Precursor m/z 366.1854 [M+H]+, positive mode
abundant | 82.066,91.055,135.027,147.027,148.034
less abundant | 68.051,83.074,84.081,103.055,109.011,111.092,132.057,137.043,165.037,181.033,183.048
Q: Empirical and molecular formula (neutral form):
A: C18H27N3O3S
Q: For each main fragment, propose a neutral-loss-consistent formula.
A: 165.037 C9H9OS+, 137.043 C8H9S+, 135.027 C8H7S+, 103.055 C8H7+, 91.055 C7H7+, 83.074 C5H9N+, 82.066 C5H8N+, 68.051 C4H6N+
Q: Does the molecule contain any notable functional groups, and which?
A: lactam; secondary amine; sulfonamide; benzene ring; piperidine; piperazine
Q: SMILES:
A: CC(C)c1ccccc1S(=O)(=O)N1CCCC(N2CCNCC2=O)C1
Q: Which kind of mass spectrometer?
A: Bruker timsTOF Pro 2
Q: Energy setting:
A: 60 eV
Q: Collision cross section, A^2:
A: 184.3
